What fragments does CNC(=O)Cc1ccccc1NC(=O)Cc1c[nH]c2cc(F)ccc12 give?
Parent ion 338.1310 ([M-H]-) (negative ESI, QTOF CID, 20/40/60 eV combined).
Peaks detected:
mz,intensity,formula
106.0668,50,
126.0355,7,
132.0459,100,C8H6NO-
134.0406,4,C8H5FN-
146.0415,66,C9H5FN-
148.0570,20,C9H7FN-
163.0880,11,C9H11N2O-
174.0362,81,C10H5FNO-
263.0990,4,C17H12FN2-
281.1100,25,C17H14FN2O-
307.0898,36,C18H12FN2O2-
338.1313,97,C19H17FN3O2-
CCS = 174.9
